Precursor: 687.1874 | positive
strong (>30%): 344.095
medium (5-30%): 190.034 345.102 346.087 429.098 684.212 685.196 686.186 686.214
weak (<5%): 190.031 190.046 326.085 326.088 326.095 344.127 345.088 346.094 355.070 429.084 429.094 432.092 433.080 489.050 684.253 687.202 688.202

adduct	[2M+H]+
neutral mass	343.0890
formula	C15H18FNO5S
fragments	190.034 C7H9FNO2S+
smiles	CS(=O)(=O)c1ccc(F)c(NC(=O)CC2(C(=O)O)CCCC2)c1
instrument	Bruker timsTOF Pro 2
collision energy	20 eV
ccs	241.5
